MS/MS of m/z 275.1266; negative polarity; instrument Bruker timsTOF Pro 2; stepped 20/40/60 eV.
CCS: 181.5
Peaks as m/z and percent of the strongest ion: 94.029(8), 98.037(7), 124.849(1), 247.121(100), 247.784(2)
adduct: [M-H]-
neutral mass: 276.1335
precursor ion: C12H15N6O2-
fragments: 94.029 C5H4NO-
formula: C12H16N6O2
rdbe: 8
groups: amide, pyridine
name: N-{[6-(propan-2-yloxy)pyridin-3-yl]methyl}-2-(1H-1,2,3,4-tetrazol-1-yl)acetamide
smiles: CC(C)Oc1ccc(CNC(=O)Cn2cnnn2)cn1
